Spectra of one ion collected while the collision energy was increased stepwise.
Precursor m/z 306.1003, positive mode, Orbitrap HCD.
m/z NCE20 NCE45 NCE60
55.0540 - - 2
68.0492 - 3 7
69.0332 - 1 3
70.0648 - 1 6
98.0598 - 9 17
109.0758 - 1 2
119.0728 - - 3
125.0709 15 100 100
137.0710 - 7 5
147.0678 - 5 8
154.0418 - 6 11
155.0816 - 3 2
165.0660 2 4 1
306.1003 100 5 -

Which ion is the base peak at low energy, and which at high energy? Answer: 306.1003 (C15H17ClN3O2+) and 125.0709 (C6H9N2O+), respectively.
Question: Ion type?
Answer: [M+H]+
Question: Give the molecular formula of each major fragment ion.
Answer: 154.0418 C8H9ClN+, 125.0709 C6H9N2O+
Question: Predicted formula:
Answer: C15H16ClN3O2
Question: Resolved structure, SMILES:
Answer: Cc1ccc(NC(=O)Cn2cnc(C)c(C)c2=O)cc1Cl
